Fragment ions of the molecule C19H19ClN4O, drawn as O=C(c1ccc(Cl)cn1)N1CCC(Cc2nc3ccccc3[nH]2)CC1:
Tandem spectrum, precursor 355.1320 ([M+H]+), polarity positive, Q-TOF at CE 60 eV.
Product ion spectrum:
76.0189	11
111.9952	100
131.0609	30
132.0686	49
139.9898	7
145.0764	16
169.0771	10
171.0916	9
183.0924	8
184.0993	5
199.1234	7
242.1298	4
Ion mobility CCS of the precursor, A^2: 183.8
